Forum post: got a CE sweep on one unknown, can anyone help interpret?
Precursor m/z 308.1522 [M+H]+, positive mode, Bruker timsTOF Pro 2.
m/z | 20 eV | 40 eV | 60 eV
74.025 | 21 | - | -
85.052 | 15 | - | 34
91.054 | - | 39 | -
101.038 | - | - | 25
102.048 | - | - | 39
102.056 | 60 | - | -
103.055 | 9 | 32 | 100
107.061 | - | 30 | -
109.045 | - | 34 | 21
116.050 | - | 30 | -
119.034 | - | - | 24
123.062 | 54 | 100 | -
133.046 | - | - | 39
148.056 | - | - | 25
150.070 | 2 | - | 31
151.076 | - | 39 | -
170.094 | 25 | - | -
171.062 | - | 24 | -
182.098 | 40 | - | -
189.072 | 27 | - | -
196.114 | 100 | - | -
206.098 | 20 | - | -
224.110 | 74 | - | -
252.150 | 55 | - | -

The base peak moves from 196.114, C11H15FNO+, at the lowest energy to 103.055, C8H7+, at the highest.
What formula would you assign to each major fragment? 224.110 C12H15FNO2+, 206.098 C12H13FNO+, 196.114 C11H15FNO+, 189.072 C12H10FO+, 182.098 C10H13FNO+, 148.056 C9H7FN+, 133.046 C9H6F+, 123.062 C8H8F+
What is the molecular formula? C14H18FN5O2
2D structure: Cc1nnnn1C(Cc1ccc(F)cc1)C(=O)NCCCO
